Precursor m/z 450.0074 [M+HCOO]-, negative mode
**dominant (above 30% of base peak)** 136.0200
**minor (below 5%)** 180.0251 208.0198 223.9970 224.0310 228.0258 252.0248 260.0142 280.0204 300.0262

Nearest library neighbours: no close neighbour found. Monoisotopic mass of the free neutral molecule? 405.0094. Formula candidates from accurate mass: C14H11ClF2N3O5P (-0.2 ppm), C16H8F5NO4S (-0.5 ppm), C10H10ClFN9O2PS (+0.9 ppm), C13H12FN3O7S2 (-2.2 ppm); 114 CHNOPSFCl formulas within 5 ppm. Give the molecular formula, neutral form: C16H8F5NO4S. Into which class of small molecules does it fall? Organooxygen compounds / Ethers. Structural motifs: sulfone; alcohol; nitrile; benzene ring; aryl fluoride. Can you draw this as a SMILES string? N#Cc1cc(F)cc(Oc2ccc3c(c2C(F)F)C(O)C(F)(F)S3(=O)=O)c1. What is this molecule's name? HIF-2alpha-IN-1. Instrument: Orbitrap ID-X. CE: 60% (normalized).
